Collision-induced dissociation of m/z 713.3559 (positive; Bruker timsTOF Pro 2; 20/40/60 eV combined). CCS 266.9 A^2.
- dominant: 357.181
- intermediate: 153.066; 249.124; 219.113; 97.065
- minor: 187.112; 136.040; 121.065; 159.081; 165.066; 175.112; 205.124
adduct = [2M+H]+
neutral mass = 356.1736
formula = C20H24N2O4
fragments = 357.181 C20H25N2O4+; 249.124 C13H17N2O3+; 219.113 C12H15N2O2+; 153.066 C7H9N2O2+; 97.065 C6H9O+
smiles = COc1ccccc1C1(CNC(=O)c2ccn(C)c(=O)c2)CCOCC1
